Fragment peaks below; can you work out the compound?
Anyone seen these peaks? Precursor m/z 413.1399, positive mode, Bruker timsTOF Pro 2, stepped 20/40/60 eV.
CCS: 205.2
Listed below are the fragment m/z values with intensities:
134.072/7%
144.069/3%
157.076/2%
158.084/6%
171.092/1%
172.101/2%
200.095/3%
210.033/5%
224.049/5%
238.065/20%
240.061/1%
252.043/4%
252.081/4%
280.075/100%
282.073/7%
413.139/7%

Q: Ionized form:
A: [M+H]+
Q: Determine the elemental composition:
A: C19H20N6O3S
Q: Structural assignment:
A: CCn1c(CCC(=O)Nc2nc3ccccc3[nH]2)nc2cc(S(N)(=O)=O)ccc21
